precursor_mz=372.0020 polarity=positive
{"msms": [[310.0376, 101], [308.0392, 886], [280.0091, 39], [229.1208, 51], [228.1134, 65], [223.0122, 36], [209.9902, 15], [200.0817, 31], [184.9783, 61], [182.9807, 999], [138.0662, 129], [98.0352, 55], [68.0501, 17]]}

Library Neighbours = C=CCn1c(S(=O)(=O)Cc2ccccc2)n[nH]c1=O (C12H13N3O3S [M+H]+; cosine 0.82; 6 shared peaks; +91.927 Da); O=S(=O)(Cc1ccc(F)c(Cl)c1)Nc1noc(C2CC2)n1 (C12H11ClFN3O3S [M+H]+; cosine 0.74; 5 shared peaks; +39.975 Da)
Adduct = [M+H]+
Formula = C13H14BrN3O3S
Fragments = 182.9807 C8H8Br+; 98.0352 C3H4N3O+
Smiles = C=CCn1c(S(=O)(=O)Cc2ccc(Br)cc2C)n[nH]c1=O
Instrument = Bruker timsTOF Pro 2
Collision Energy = 20 eV
Ccs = 246.9
